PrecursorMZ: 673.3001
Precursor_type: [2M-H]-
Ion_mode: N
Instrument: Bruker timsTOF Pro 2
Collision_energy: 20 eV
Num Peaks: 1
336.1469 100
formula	C18H19N5O2
precursor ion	C36H37N10O4-
fragments	336.1469 C18H18N5O2-
